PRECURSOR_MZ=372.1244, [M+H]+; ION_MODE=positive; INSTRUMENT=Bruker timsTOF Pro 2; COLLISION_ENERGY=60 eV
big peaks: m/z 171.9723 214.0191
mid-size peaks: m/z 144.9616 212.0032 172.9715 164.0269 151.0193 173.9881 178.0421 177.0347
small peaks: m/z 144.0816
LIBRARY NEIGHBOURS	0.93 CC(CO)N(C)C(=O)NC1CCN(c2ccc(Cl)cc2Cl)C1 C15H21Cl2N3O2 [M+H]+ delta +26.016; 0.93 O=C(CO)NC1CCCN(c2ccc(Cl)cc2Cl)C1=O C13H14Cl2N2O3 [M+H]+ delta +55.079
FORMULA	C17H23Cl2N3O2
FRAGMENTS	214.0191 C10H10Cl2N+; 171.9723 C7H4Cl2N+; 144.9616 C6H3Cl2+
SMILES	N1(C(=O)NC2CCN(c3ccc(Cl)cc3Cl)C2)CC(C(C)(C)O)C1
